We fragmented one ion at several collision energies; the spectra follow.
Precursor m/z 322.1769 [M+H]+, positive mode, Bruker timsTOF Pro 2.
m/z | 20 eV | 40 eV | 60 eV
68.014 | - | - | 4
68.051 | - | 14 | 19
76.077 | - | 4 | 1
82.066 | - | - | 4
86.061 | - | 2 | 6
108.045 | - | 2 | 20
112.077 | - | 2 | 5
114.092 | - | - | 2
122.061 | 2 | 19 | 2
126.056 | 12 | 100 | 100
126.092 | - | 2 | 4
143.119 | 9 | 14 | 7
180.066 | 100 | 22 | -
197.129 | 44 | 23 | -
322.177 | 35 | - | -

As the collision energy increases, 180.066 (C9H10NO3+) gives way to 126.056 (C6H8NO2+) as the dominant ion.
MolecularFormula: C16H23N3O4. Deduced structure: Cc1cc(O)cc(=O)n1CCC(=O)N1CC2OCCN(C)C2C1.
